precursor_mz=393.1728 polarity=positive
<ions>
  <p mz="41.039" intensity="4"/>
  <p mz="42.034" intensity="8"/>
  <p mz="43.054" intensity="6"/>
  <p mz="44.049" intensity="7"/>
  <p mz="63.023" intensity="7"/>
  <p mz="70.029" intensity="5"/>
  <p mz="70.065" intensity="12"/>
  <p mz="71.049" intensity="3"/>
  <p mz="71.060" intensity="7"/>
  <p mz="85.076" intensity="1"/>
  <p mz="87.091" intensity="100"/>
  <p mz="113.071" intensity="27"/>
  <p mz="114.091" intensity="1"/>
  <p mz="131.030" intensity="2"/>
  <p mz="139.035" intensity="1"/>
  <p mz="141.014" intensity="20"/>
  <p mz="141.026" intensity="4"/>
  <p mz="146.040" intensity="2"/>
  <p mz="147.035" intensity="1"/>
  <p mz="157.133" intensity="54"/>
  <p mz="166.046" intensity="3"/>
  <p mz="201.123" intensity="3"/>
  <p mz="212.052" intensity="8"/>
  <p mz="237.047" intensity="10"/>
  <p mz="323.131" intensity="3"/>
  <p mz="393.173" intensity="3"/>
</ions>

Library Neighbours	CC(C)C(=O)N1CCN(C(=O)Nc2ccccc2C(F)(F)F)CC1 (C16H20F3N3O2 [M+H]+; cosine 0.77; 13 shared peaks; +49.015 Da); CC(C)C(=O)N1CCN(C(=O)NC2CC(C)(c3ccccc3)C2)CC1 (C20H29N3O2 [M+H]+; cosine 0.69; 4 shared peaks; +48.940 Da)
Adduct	[M+H]+
Candidate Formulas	C19H22F2N4O3 (-1.2 ppm), C21H26ClFN2O2 (-3.0 ppm), C12H28ClF2N6O2P (-3.2 ppm), C12H28N2O12 (+3.3 ppm); 58 CHNOPSFCl formulas within 5 ppm
Formula	C19H22F2N4O3
Smiles	c1(F)ccc(-c2cc(CNC(=O)N3CCN(C(=O)C(C)C)CC3)no2)c(F)c1
Instrument	Orbitrap ID-X, MSn scans merged into one pseudo-MS2
Collision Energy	stepped or merged NCE 20/30/40/60
